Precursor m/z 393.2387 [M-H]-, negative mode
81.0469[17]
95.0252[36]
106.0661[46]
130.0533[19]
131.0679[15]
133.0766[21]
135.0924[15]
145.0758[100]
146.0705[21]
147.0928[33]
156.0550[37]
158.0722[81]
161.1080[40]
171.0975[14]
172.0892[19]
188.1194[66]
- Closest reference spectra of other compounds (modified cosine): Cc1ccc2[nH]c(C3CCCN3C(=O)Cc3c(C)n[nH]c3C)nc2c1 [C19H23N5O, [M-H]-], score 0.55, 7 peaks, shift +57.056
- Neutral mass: 394.2481
- Candidate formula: C22H30N6O
- Report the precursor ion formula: C22H29N6O-
- Count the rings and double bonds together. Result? 11
- What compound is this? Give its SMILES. Cn1cc(NC(=O)N2C3C=C(c4ccnn4C)CC2CC3)c(C2CCCCC2)n1
- Which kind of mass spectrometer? Bruker timsTOF Pro 2
- Which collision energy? 60 eV
- CCS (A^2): 213.2
